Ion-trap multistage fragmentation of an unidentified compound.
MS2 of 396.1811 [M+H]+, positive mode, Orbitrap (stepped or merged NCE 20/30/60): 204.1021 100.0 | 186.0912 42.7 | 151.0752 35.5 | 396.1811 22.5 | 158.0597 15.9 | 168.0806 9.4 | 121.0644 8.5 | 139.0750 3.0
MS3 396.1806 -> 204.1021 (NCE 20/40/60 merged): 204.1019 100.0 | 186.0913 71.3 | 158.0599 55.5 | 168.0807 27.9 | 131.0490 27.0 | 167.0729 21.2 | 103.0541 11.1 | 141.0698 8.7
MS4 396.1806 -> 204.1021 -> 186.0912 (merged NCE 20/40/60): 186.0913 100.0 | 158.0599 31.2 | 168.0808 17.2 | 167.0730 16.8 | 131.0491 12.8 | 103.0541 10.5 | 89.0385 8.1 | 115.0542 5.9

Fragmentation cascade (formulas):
C23H26NO5+ -(C11H12O3)-> C12H14NO2+ -(H2O)-> C12H12NO+
1. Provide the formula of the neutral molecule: C23H25NO5
2. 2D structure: COc1ccc(CCC(=O)N2CCCC3(C2)OC(=O)c2ccccc23)c(OC)c1
